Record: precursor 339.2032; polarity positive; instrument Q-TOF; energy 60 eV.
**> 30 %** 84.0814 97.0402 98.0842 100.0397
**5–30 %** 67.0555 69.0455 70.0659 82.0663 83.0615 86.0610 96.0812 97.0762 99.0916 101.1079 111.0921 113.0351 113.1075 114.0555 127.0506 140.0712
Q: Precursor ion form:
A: [M+H]+
Q: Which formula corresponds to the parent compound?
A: C16H26N4O4
Q: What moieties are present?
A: amide, tertiary amine, piperazine
Q: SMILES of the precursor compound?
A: Cc1noc(COCC(=O)N2CCN(C3CCOCC3)CC2C)n1
